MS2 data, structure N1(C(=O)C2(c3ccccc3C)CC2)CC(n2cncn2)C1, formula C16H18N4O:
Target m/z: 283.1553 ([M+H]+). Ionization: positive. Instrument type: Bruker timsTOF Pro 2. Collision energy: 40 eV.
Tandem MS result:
91.0550[61] [C7H7+] 103.0551[2] [C8H7+] 115.0550[6] [C9H7+] 116.0626[17] [C9H8+] 129.0706[15] [C10H9+] 131.0859[100] [C10H11+]
